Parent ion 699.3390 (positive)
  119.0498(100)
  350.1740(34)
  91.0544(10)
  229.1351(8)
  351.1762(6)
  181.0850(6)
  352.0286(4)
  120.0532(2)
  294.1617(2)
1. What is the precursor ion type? [2M+H]+
2. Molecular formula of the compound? C18H19N7O
3. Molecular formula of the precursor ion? C36H39N14O2+
4. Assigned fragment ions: 350.1740 C18H20N7O+; 229.1351 C14H17N2O+; 119.0498 C8H7O+; 91.0544 C7H7+
5. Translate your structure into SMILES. Cc1ccccc1C(=O)N1CC2CC(Nc3ccc4nnnn4n3)C2C1
6. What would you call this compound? 3-(2-methylbenzoyl)-N-{[1,2,3,4]tetrazolo[1,5-b]pyridazin-6-yl}-3-azabicyclo[3.2.0]heptan-6-amine
7. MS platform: Bruker timsTOF Pro 2
8. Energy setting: 60 eV
9. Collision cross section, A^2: 241.6
